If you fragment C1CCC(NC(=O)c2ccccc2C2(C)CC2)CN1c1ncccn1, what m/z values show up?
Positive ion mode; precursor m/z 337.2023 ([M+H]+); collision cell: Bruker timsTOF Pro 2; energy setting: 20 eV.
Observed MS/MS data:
108.0564 2 C5H6N3+
131.0862 7 C10H11+
159.0813 18 C11H11O+
162.1036 100 C9H12N3+
337.2031 51 C20H25N4O+
Collision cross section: 178.8
